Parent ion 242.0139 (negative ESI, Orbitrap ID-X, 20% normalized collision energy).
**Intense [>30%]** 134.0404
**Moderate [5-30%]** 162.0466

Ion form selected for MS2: [M+Cl]-
Molecule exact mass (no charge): 207.0444
Elemental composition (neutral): C9H6FN3O2
Write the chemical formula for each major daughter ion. 162.0466 C8H5FN3-
Proposed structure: O=C(O)c1cn(-c2ccc(F)cc2)nn1
Chemical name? 1-(4-fluorophenyl)-1H-1,2,3-triazole-4-carboxylic acid
